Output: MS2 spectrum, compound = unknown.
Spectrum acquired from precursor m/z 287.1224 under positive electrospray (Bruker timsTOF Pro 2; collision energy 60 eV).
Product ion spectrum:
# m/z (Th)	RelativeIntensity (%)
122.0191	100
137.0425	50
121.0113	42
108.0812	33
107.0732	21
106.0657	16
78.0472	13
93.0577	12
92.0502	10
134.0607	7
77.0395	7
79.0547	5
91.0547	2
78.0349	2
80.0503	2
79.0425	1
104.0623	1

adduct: [M+H]+
formula: C16H18N2OS
name: 2-(3-methylpyridin-4-yl)-N-{[4-(methylsulfanyl)phenyl]methyl}acetamide
smiles: CSc1ccc(CNC(=O)Cc2ccncc2C)cc1
